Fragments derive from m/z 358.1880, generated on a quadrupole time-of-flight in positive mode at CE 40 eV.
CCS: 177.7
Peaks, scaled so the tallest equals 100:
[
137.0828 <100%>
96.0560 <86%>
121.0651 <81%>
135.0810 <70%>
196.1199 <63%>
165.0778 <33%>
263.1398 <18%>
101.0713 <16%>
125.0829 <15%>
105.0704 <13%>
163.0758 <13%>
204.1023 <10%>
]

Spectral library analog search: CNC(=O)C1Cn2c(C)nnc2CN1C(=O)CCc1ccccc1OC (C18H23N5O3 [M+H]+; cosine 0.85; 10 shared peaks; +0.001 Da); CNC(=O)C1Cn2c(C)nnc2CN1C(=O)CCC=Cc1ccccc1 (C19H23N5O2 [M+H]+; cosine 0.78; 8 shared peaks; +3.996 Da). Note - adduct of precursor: [M+H]+. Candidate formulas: C11H29ClN7O2P (-0.5 ppm), C18H23N5O3 (+1.8 ppm), C16H28N3O4P (-2.9 ppm), C14H31NO7S (-3.9 ppm); 46 CHNOPSFCl formulas within 10 ppm. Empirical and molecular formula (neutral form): C18H23N5O3. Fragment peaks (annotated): 137.0828 C6H9N4+, 121.0651 C8H9O+, 96.0560 C4H6N3+. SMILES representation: CNC(=O)C1Cn2c(C)nnc2CN1C(=O)CCc1cccc(OC)c1.
